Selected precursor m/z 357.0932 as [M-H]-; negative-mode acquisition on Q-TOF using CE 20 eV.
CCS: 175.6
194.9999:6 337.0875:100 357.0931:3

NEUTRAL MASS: 358.0999
CANDIDATE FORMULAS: C15H25ClF2OS2 (+0.4 ppm), C15H19FN2O5S (+1.7 ppm), C10H19F5N2O4S (+5.3 ppm); 119 CHNOPSFCl formulas within 10 ppm
FORMULA: C15H19FN2O5S
SMILES: CC(=O)Nc1cc(S(=O)(=O)N2CCOCC23CCOC3)ccc1F
